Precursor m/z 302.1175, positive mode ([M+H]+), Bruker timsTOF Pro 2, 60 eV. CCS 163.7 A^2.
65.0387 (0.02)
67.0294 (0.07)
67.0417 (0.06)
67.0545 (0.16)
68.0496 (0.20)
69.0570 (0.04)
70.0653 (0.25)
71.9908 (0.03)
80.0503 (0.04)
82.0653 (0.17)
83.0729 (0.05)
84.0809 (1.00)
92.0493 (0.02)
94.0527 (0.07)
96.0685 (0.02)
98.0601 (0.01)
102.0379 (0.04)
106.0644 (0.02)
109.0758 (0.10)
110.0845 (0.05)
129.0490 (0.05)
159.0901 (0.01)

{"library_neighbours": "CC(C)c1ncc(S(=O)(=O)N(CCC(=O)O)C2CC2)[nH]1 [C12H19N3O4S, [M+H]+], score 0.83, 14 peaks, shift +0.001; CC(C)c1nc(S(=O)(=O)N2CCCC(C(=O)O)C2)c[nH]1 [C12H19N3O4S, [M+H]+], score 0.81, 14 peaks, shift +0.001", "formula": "C12H19N3O4S", "fragments": "109.0758 C6H9N2+; 94.0527 C5H6N2+; 84.0809 C5H10N+; 82.0653 C5H8N+; 70.0653 C4H8N+; 68.0496 C4H6N+; 67.0545 C5H7+; 67.0294 C3H3N2+", "diagnostic_ions": "70.0653 = pyrrolinium (proline/pyrrolidine immonium)", "rdbe": "5", "smiles": "CC(C)c1nc(S(=O)(=O)N2C(C)CCC2C(=O)O)c[nH]1"}
